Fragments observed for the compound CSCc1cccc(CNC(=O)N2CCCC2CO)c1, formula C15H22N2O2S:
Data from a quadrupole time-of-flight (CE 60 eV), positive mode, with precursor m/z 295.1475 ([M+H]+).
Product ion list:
> 67.0549;90
> 77.0391;485
> 78.0465;145
> 79.0548;391
> 82.0656;130
> 84.0813;585
> 91.0548;249
> 102.0918;310
> 103.0545;488
> 104.0618;229
> 105.0704;999
> 146.0605;237
